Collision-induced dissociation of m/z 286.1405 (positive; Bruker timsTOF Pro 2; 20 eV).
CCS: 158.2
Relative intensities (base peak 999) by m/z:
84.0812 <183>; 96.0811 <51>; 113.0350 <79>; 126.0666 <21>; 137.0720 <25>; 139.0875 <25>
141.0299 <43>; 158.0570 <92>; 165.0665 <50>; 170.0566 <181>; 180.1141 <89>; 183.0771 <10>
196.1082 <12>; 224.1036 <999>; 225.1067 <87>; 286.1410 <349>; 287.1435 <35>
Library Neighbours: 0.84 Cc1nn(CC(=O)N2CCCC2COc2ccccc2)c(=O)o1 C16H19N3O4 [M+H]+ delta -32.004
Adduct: [M+H]+
Formula: C12H19N3O5
Precursor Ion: C12H20N3O5+
Smiles: C(C(=O)N1CCCC(OCCO)C1)n1nc(C)oc1=O
